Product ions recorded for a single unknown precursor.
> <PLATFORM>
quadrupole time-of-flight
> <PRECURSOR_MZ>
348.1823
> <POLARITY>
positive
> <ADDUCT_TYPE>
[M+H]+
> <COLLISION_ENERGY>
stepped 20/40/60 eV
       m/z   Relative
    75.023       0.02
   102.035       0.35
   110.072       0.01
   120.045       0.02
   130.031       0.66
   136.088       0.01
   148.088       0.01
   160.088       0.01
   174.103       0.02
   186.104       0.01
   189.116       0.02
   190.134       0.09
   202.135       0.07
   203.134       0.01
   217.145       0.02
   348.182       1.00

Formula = C20H21N5O
Groups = amide; nitrile; benzene ring; pyrrolidine
Smiles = N#Cc1ccc(C(=O)N2CC(c3nc(C4CC4)n[nH]3)C(C3CC3)C2)cc1
Name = 4-[(3R,4R)-3-cyclopropyl-4-(3-cyclopropyl-1H-1,2,4-triazol-5-yl)pyrrolidine-1-carbonyl]benzonitrile
